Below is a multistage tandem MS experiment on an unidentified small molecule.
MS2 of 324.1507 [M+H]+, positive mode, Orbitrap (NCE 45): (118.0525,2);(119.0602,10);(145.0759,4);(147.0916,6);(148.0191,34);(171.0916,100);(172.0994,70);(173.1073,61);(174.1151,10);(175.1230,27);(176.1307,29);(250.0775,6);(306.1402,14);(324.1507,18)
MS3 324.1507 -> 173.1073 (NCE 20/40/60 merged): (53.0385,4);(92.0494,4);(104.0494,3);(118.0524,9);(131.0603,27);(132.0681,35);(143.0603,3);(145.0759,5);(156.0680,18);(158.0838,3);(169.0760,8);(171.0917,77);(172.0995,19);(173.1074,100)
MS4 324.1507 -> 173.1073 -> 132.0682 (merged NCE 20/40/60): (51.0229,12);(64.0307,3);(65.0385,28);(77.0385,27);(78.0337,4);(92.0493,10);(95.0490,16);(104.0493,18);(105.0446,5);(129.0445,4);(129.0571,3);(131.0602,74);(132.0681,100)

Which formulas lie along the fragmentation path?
C19H19FN3O+ -(C8H6FNO)-> C11H13N2+ -(C3H5)-> C8H8N2+
FORMULA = C19H18FN3O
SMILES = N#Cc1ccc(C(=O)Nc2ccccc2N2CCCCC2)c(F)c1
NAME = 4-cyano-2-fluoro-N-(2-piperidin-1-ylphenyl)benzamide
